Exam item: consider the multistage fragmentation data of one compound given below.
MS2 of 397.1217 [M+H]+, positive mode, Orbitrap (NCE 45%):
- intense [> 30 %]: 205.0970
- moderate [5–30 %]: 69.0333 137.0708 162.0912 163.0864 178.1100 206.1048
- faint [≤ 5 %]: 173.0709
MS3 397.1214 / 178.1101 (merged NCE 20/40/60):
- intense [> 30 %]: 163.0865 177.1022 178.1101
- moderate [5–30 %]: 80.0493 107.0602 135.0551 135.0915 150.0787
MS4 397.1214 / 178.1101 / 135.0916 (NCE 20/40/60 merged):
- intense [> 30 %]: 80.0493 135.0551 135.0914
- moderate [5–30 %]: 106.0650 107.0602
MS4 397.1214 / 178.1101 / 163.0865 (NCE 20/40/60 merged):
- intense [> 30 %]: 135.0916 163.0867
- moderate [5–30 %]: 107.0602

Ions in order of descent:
C21H21N2O4S+, minus C11H7O3S gives C10H14N2O+, minus C2H3O gives C8H11N2+
C21H21N2O4S+, minus C11H7O3S gives C10H14N2O+, minus CH3 gives C9H11N2O+
formula: C21H20N2O4S
smiles: COc1cc(NS(=O)(=O)c2ccc3ccccc3c2)ccc1N1CCCC1=O
